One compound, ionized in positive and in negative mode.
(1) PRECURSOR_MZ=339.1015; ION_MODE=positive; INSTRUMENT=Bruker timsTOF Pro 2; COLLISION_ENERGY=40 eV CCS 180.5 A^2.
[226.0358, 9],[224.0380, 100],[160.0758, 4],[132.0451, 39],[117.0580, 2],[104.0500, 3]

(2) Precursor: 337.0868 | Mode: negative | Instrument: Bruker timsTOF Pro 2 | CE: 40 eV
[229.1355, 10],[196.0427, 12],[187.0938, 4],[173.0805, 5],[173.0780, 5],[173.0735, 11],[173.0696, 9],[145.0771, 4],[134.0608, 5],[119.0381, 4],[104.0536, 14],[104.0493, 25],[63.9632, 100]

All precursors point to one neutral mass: 338.0942 from 339.1015 as [M+H]+; 338.0941 from 337.0868 as [M-H]-.
Formula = C15H18N2O5S
Fragments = from the [M-H]- precursor, 229.1355 C14H17N2O-; 196.0427 C9H10NO2S-; 173.0735 C10H9N2O-; 104.0493 C7H6N-; 63.9632 O2S-
Smiles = O=C(O)C1CCCN1C(=O)c1ccc(N2CCCS2(=O)=O)cc1
